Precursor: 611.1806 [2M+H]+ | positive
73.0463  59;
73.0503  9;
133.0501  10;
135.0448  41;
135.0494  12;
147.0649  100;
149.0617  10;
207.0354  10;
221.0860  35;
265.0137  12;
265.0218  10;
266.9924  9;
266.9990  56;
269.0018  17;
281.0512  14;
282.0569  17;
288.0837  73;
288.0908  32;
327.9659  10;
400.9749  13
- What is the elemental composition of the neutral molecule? C16H13F2NO3
- Annotate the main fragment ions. 73.0503 C3H7NO+
- Proposed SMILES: c1ccc(CNC(=O)Cc2cc(F)ccc2F)cc1C(=O)O
- Instrument: Bruker timsTOF Pro 2
- Which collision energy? 60 eV
- Collision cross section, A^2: 230.1
